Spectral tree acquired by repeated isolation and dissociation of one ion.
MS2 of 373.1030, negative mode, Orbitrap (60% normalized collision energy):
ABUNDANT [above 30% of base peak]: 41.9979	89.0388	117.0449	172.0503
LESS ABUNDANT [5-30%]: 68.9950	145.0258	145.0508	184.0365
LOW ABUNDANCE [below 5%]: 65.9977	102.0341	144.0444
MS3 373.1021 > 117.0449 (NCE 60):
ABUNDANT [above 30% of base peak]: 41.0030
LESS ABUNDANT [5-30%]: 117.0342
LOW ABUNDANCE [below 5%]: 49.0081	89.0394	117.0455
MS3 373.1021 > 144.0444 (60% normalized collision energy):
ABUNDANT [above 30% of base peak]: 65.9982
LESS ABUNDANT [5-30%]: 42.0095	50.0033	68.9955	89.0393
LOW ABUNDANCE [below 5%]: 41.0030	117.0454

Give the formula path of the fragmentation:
C17H12F3N6O- -(C10H7F3N4O)-> C7H5N2-
C17H12F3N6O- -(C10H8F3N2O)-> C7H4N4-
Question: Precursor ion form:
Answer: [M-H]-
Question: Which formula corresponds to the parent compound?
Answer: C17H13F3N6O
Question: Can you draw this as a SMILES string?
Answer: O=C(Cn1nnc(-c2ccccc2)n1)NN=Cc1ccccc1C(F)(F)F
